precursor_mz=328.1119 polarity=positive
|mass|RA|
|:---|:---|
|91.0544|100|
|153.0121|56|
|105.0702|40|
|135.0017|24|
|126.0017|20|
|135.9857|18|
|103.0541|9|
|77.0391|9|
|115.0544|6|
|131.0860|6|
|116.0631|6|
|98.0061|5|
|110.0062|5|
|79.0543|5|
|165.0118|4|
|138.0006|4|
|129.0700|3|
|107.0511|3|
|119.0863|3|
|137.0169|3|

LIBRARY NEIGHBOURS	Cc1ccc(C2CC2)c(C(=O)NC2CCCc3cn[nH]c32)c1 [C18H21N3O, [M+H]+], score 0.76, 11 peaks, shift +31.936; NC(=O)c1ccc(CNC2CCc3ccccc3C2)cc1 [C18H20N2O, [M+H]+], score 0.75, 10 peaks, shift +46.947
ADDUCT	[M+H]+
CANDIDATE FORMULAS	C25H13N (-0.5 ppm), C17H17N3O2S (+1.5 ppm), C8H16F2N7O3P (+7.9 ppm), C11H17ClF3N5O (-8.4 ppm), C14H21N3O2S2 (-8.9 ppm); 56 CHNOPSFCl formulas within 10 ppm
FORMULA	C17H17N3O2S
FRAGMENTS	153.0121 C6H5N2OS+; 105.0702 C8H9+; 91.0544 C7H7+
SMILES	CC(CNC(=O)Cn1cnc2ccsc2c1=O)c1ccccc1
INSTRUMENT	Bruker timsTOF Pro 2
COLLISION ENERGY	60 eV
CCS	174.9
